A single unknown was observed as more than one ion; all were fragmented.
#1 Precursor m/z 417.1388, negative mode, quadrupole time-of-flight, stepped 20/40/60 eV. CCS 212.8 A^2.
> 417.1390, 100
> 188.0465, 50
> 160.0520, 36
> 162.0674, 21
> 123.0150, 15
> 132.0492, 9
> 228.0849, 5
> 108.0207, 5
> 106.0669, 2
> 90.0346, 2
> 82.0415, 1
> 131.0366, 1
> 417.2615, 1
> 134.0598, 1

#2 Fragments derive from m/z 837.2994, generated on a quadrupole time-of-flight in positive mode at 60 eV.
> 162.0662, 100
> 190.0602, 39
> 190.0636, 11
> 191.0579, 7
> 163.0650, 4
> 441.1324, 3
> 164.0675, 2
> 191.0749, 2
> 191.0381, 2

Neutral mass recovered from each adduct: 418.1461 from 417.1388 as [M-H]-; 418.1461 from 837.2994 as [2M+H]+.
{"formula": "C23H22N4O2S", "fragments": "from the [M-H]- precursor, 228.0849 C14H14NS-; 188.0465 C9H6N3O2-; 162.0674 C8H8N3O-; 160.0520 C8H6N3O-; 123.0150 C6H5NS-", "smiles": "c1(=O)c(CC(=O)Nc2ccc(Sc3ccc(C)cc3C)cc2)c(C)[nH]c2ccnn12"}
